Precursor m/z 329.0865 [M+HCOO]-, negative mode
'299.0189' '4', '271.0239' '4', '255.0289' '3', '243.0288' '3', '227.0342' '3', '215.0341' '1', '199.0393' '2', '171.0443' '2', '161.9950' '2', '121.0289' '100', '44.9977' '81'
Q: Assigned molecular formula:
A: C13H16O7
Q: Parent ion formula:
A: C14H17O9-
Q: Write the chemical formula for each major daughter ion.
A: 121.0289 C7H5O2-; 44.9977 CHO2-
Q: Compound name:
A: Helicide
Q: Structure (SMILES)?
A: O=Cc1ccc(OC2OC(CO)C(O)C(O)C2O)cc1
Q: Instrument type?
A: Orbitrap ID-X
Q: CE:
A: NCE 60
